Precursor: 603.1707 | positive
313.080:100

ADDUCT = [2M+Na]+
FORMULA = C14H14N2O5
PRECURSOR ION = C28H28N4NaO10+
INSTRUMENT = Bruker timsTOF Pro 2
COLLISION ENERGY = 20 eV
CCS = 238.7
